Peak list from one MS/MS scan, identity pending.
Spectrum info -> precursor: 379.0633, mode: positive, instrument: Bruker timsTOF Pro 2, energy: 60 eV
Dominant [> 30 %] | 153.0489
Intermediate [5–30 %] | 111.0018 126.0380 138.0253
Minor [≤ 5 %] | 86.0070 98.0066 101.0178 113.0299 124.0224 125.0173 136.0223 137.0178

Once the [M+H]+ adduct is accounted for, M = 379.0633 - 1.0073 = 378.0560 Da.
Taking C16H15ClN4O3S from the 188 candidates at 10 ppm (+1.8 ppm error, RDBE 11).
Explained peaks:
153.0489 C7H9N2S+, loss of C9H7ClN2O3
138.0253 C6H6N2S+, loss of C10H10ClN2O3
136.0223 C7H6NS+, loss of C9H10ClN3O3
126.0380 C6H8NS+, loss of C10H8ClN3O3
124.0224 C6H6NS+, loss of C10H10ClN3O3
111.0018 C4H3N2S+, loss of C12H13ClN2O3
86.0070 C3H4NS+, loss of C13H12ClN3O3
We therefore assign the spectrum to N1C(=O)COc2c1cc(Cl)cc2NC(=O)C1CCCN1c1nccs1, a compound of formula C16H15ClN4O3S.
